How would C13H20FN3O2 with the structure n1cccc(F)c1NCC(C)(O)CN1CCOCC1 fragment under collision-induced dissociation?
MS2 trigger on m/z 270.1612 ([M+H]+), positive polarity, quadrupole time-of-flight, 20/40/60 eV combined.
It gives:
76.019:7  96.025:33(C5H3FN+)  100.077:58(C5H10NO+)  112.113:5(C7H14N+)  113.052:7(C5H6FN2+)  123.036:6(C6H4FN2+)  125.052:65(C6H6FN2+)  128.108:10(C7H14NO+)  140.108:56(C8H14NO+)  145.077:6  150.059:9(C8H7FN2+)  158.118:7(C8H16NO2+)  165.083:100(C9H10FN2+)  183.094:37(C9H12FN2O+)  252.151:58(C13H19FN3O+)  270.162:97(C13H21FN3O2+)
CCS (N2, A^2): 156.0
